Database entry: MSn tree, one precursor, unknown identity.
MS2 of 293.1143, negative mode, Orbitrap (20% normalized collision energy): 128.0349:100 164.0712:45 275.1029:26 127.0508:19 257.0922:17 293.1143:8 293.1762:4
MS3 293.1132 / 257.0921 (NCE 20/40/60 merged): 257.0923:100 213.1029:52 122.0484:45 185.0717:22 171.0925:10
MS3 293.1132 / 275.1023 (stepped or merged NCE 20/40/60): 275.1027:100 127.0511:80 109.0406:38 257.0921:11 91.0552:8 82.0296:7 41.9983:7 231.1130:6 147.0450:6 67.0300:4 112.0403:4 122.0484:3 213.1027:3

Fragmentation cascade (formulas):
C14H17N2O5-, minus H4O2 gives C14H13N2O3-
C14H17N2O5-, minus H2O gives C14H15N2O4-
Adduct: [M-H]-
Formula: C14H18N2O5
Np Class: Amino acids and Peptides; Small peptides; Dipeptides
Name: H-gamma-glu-phe-oh
Smiles: NC(CCC(=O)NC(Cc1ccccc1)C(=O)O)C(=O)O
